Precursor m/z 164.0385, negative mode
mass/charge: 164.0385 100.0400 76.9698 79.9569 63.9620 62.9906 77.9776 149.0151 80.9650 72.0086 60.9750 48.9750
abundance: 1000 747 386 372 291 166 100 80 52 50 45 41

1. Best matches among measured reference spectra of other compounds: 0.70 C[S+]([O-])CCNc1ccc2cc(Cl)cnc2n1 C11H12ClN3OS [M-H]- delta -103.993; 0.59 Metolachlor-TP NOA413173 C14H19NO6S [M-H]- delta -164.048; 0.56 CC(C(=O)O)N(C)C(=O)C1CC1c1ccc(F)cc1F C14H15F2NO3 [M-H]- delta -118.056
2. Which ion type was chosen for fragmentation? [M-H]-
3. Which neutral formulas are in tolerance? C5H11NO3S (-1.1 ppm), C6H4FN5 (+4.3 ppm)
4. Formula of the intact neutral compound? C5H11NO3S
5. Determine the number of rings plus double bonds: 1
6. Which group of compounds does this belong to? Carboxylic acids and derivatives / Amino acids, peptides, and analogues
7. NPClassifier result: Amino acids and Peptides / Small peptides
8. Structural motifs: carboxylic acid; primary amine
9. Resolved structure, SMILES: C[S+]([O-])CCC(N)C(=O)O
10. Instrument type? Orbitrap ID-X
11. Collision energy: NCE 15%
